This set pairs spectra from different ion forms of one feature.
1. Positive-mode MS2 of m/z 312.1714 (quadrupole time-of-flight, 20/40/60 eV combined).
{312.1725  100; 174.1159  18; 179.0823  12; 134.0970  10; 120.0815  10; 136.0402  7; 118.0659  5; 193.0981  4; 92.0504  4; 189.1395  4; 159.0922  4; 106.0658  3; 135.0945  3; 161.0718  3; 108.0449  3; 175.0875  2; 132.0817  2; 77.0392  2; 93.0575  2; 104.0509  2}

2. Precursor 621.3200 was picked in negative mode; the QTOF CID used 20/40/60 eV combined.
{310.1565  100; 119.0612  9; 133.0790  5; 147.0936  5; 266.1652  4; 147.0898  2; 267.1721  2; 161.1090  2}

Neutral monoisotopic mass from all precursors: 311.1641 from 312.1714 as [M+H]+; 311.1636 from 621.3200 as [2M-H]-.
- Composition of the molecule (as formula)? C18H21N3O2
- Give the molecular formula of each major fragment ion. from the [2M-H]- precursor, 310.1565 C18H20N3O2-, 266.1652 C17H20N3-, 147.0936 C9H11N2-, 133.0790 C8H9N2-, 119.0612 C7H7N2-
- Structural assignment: CC1CN(Cc2ncccc2C(=O)O)CCN1c1ccccc1
